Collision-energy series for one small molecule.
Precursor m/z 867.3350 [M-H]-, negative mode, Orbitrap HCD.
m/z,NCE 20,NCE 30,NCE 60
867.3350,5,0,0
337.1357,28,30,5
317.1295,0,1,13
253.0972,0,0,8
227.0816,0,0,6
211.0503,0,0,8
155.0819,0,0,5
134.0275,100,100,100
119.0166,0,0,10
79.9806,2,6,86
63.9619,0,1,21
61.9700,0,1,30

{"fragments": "134.0275 C4H8NO2S-, 119.0166 C4H7O2S-, 79.9806 H2NO2S-, 63.9619 O2S-, 61.9700 NOS-", "formula": "C40H52F4N6O9S", "smiles": "C12CC1CCCCC(F)(F)c1nc3ccc(OC)cc3nc1OC1CN(C(=O)C(C(C)(C)C)NC(=O)O2)C(C(=O)NC2(C(=O)NS(=O)(=O)C3(C)CC3)CC2C(F)F)C1CC", "name": "Voxilaprevir"}
